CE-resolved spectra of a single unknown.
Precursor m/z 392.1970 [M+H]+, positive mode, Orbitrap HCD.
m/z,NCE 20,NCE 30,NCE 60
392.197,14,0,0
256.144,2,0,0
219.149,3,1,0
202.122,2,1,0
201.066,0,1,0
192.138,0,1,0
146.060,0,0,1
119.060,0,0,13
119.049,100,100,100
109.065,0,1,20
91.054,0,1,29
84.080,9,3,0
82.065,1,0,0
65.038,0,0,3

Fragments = 119.049 C8H7O+, 109.065 C7H9O+, 91.054 C7H7+
Formula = C23H25N3O3
Smiles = Cc1ccc(C(=O)N2CCC(NC(=O)Cc3ccc4c(c3)NC(=O)C4)CC2)cc1
